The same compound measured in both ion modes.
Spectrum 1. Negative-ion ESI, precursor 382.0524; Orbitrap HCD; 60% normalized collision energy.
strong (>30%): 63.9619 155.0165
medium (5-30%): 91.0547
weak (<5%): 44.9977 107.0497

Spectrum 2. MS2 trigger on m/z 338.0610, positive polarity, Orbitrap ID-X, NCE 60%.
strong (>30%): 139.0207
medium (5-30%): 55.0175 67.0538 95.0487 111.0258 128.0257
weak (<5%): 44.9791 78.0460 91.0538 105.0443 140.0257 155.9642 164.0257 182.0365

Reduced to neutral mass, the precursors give 337.0542 from 382.0524 as [M+HCOO]-, 337.0537 from 338.0610 as [M+H]+.
Molecular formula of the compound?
C16H16ClNO3S
Interpreted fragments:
from the [M+H]+ precursor, 139.0207 C7H7OS+; 128.0257 C6H7ClN+; 111.0258 C6H7S+; 91.0538 C7H7+; 55.0175 C3H3O+
Report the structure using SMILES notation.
O=C(CCS(=O)(=O)c1ccc(C)cc1)Nc1ccc(Cl)cc1
